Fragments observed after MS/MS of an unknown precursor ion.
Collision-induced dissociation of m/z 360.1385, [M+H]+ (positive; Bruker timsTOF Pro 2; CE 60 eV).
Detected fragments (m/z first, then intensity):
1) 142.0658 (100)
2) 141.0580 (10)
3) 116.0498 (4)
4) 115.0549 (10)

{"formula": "C18H21N3O3S", "smiles": "O=C1CN(S(=O)(=O)Cc2cccc3cccnc23)C2CCCCC2N1"}
